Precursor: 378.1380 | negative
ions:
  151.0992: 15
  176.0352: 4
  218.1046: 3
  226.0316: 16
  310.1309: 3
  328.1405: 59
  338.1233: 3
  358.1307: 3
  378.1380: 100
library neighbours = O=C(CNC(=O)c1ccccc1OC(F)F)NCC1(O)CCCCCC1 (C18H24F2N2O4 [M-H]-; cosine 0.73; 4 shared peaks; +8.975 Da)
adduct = [M-H]-
candidate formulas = C17H19F2N5O3 (-0.8 ppm), C11H25Cl2F2N7O (-3.4 ppm), C14H20F3N5O4 (-3.9 ppm); 93 CHNOPSFCl formulas within 10 ppm
formula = C17H19F2N5O3
groups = amide, benzene ring, piperidine
smiles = O=C(NCC(=O)N1CCCCC1c1nc[nH]n1)c1ccccc1OC(F)F
instrument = Bruker timsTOF Pro 2
collision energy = 20 eV
ccs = 190.3
